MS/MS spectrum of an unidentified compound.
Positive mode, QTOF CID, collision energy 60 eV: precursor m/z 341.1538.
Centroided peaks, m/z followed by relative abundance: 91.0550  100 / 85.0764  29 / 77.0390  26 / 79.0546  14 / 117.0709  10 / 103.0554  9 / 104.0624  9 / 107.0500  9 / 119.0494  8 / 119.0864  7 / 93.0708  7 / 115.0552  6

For [M+H]+ the neutral molecule weighs 341.1538 - 1.0073 = 340.1465.
59 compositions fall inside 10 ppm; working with C16H24N2O4S (+2.5 ppm; RDBE 6).
Annotated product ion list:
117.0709 C9H9+, loss of C7H16N2O4S
91.0550 C7H7+, loss of C9H18N2O4S; benzyl/tropylium
85.0764 C4H9N2+, loss of C12H16O4S
79.0546 C6H7+, loss of C10H18N2O4S
77.0390 C6H5+, loss of C10H20N2O4S; phenyl
All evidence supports C16H24N2O4S with the connectivity COc1ccc(C(C)C)cc1S(=O)(=O)N1CCN(C(C)=O)CC1.
